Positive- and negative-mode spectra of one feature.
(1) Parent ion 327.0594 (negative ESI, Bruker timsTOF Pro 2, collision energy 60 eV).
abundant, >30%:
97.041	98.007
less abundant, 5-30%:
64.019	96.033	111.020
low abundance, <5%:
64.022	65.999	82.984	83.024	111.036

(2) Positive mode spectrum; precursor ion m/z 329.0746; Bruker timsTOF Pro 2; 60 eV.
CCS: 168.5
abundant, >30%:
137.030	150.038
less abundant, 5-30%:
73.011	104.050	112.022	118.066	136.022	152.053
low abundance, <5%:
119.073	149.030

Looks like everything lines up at 328.0667 from 327.0594 as [M-H]-; 328.0673 from 329.0746 as [M+H]+ neutral.
- Molecular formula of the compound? C12H16N4O3S2
- Annotated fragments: from the [M-H]- precursor, 98.007 C4H4NS-; 97.041 C4H5N2O-; 96.033 C4H4N2O-; 65.999 C3NO-; 64.019 C4H2N-
- Identify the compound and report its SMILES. Cc1cnc(C(NS(=O)(=O)c2c(N)noc2C)C2CC2)s1
